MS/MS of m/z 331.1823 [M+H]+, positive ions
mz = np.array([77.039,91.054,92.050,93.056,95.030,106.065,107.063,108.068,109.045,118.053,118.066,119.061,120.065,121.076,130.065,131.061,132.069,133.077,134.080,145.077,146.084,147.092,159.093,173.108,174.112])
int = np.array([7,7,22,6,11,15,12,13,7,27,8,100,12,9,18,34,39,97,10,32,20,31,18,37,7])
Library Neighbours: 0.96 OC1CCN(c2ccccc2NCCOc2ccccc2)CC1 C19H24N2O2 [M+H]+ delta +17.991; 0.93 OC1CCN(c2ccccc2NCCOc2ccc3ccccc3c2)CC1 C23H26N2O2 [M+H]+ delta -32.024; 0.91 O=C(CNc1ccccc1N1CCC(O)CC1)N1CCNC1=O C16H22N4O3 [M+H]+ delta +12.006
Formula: C19H23FN2O2
Precursor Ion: C19H24FN2O2+
Fragments: 146.084 C9H10N2+; 133.077 C8H9N2+; 132.069 C8H8N2+; 131.061 C8H7N2+; 130.065 C9H8N+; 119.061 C7H7N2+; 118.053 C7H6N2+; 92.050 C6H6N+
Groups: alcohol, aniline nitrogen, benzene ring, piperidine, aryl fluoride
Smiles: OC1CCN(c2ccccc2NCCOc2cccc(F)c2)CC1
Instrument: Bruker timsTOF Pro 2
Collision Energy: 60 eV
Ccs: 173.5
